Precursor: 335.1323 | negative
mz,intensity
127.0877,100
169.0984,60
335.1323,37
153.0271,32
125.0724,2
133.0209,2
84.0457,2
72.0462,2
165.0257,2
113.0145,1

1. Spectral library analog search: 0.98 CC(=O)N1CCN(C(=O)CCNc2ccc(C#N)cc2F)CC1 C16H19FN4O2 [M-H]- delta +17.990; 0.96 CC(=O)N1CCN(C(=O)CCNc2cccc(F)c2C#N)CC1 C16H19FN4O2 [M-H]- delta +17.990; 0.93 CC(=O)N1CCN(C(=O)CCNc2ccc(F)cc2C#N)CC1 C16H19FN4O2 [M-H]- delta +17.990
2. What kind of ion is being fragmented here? [M-H]-
3. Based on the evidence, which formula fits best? C16H18F2N4O2
4. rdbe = 9
5. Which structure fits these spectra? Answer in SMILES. CC(=O)N1CCN(C(=O)CCNc2c(F)cc(C#N)cc2F)CC1
6. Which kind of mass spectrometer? Bruker timsTOF Pro 2
7. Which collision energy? stepped 20/40/60 eV
8. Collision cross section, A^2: 176.4
